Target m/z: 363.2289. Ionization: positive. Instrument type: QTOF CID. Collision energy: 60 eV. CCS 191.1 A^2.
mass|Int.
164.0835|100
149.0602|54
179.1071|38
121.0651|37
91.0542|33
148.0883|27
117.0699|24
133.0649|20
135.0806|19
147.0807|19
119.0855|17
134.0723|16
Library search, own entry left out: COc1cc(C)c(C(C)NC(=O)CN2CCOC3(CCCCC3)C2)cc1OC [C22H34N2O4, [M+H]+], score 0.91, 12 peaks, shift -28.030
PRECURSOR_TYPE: [M+H]+
Neutral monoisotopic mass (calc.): 362.2206
What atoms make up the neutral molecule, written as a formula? C20H30N2O4
Candidate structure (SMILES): COc1cc(C)c(C(C)NC(=O)CN2CCOC3(CCC3)C2)cc1OC
